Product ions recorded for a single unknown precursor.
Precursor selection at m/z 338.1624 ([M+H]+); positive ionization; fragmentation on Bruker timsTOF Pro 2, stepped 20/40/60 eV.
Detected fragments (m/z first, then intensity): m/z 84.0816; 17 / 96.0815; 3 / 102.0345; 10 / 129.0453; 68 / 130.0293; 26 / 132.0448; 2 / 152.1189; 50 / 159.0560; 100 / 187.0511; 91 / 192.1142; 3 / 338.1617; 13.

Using [M+H]+, the arithmetic 338.1624 - 1.0073 gives 337.1551 Da for M.
10 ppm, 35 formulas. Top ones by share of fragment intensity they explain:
C15H20FN5O3 +0.3 ppm, 100%
C16H24N3O3P -1.2 ppm, 100%
C18H19N5O2 +3.7 ppm, 100%
C13H20ClN9 +6.2 ppm, 100%
C15H23N5O2S -6.3 ppm, 100%
The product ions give C18H19N5O2 and C13H20ClN9 the same support; formula: C18H19N5O2 (+3.7 ppm, RDBE 12).
Given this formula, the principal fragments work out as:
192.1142 C10H14N3O+, loss of C8H6N2O
187.0511 C10H7N2O2+, loss of C8H13N3
159.0560 C9H7N2O+, loss of C9H13N3O
152.1189 C8H14N3+, loss of C10H6N2O2
130.0293 C8H4NO+, loss of C10H16N4O
129.0453 C8H5N2+, loss of C10H15N3O2
102.0345 C7H4N+, loss of C11H16N4O2
84.0816 C5H10N+, loss of C13H10N4O2; tetrahydropyridinium (piperidine type)
Fragment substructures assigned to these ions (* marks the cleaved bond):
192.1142 *CC(=O)N1CCCC(n2cccn2)C1
187.0511 *C(=O)Cn1cnc2ccccc2c1=O
159.0560 *Cn1cnc2ccccc2c1=O
152.1189 *N1CCCC(n2cccn2)C1
Verdict: 3-{2-oxo-2-[3-(1H-pyrazol-1-yl)piperidin-1-yl]ethyl}-3,4-dihydroquinazolin-4-one, formula C18H19N5O2, SMILES O=C(Cn1cnc2ccccc2c1=O)N1CCCC(n2cccn2)C1.
